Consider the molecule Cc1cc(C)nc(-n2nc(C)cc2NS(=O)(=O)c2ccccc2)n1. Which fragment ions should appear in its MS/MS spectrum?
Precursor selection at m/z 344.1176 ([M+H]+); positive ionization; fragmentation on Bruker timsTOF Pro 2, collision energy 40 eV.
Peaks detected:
m/z Intensity
163.0985 1000
203.1175 718
187.0983 81
186.0909 81
188.0946 44
123.0797 40
162.0955 32
176.1062 21
